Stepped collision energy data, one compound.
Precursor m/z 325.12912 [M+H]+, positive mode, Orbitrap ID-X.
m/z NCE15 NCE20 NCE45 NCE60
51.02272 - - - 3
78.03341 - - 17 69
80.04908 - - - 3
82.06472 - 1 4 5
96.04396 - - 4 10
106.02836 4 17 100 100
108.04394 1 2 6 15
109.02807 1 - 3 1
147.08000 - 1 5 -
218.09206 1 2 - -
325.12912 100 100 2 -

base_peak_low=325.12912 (C17H17N4O3+); base_peak_high=106.02836 (C6H4NO+)
fragments	108.04394 C6H6NO+, 106.02836 C6H4NO+, 78.03341 C5H4N+
formula	C17H16N4O3
smiles	O=C(c1cccnc1)N1CCC(c2nnc(-c3ccco3)o2)CC1
